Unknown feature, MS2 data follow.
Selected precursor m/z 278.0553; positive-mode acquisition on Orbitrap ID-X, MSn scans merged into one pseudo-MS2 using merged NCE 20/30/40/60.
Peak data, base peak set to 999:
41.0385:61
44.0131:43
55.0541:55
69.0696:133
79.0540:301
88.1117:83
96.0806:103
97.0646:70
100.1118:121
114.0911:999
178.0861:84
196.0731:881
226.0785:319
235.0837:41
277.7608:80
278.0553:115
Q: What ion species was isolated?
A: [M+H]+
Q: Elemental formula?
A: C6H17NO7P2
Q: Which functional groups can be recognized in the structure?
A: alcohol, primary amine
Q: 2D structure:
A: NCCCCCC(O)(P(=O)(O)O)P(=O)(O)O
Q: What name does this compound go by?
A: Neridronic acid
